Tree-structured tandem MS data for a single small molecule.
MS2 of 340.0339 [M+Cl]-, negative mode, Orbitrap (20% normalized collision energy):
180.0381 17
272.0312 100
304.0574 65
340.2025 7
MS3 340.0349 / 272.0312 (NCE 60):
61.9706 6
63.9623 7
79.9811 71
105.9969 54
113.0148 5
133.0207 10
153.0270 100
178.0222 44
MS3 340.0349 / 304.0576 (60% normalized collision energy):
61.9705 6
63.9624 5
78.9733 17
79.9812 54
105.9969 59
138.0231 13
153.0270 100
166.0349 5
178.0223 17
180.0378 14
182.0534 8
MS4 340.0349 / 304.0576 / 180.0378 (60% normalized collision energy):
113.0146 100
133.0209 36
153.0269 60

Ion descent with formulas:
C11H13ClF2N3O3S-, minus CH5ClO gives C10H8F2N3O2S-
C11H13ClF2N3O3S-, minus ClH gives C11H12F2N3O3S-, minus C3H8O3S gives C8H4F2N3-
- Elemental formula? C11H13F2N3O3S
- Assigned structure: COCCS(=O)(=O)NCc1nc2c(F)c(F)ccc2[nH]1
- Which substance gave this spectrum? N-[(4,5-difluoro-1H-1,3-benzodiazol-2-yl)methyl]-2-methoxyethane-1-sulfonamide
